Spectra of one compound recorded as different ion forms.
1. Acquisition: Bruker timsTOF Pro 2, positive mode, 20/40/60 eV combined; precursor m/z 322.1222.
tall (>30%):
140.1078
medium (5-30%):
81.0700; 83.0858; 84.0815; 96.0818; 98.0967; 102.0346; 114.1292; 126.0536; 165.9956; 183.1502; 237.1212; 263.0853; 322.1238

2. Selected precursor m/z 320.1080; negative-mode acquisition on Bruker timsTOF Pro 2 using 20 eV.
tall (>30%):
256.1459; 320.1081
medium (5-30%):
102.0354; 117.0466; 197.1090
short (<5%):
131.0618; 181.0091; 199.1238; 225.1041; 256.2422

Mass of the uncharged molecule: 321.1149 from 322.1222 as [M+H]+; 321.1153 from 320.1080 as [M-H]-.
formula	C15H19N3O3S
fragments	from the [M-H]- precursor, 102.0354 C7H4N-
smiles	CNC(=O)C1(NS(=O)(=O)c2ccc(C#N)cc2)CCCCC1
name	1-(4-cyanobenzenesulfonamido)-N-methylcyclohexane-1-carboxamide
